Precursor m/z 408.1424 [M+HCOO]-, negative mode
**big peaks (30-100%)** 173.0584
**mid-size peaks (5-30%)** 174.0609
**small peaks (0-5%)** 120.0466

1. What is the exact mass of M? 363.1446
2. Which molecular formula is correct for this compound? C20H20F3NO2
3. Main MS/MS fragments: 173.0584 C9H8F3-
4. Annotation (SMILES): CC1COc2ccccc2C1NC(=O)Cc1cccc(CC(F)(F)F)c1
5. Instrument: Bruker timsTOF Pro 2
6. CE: 40 eV
7. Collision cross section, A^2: 191.6
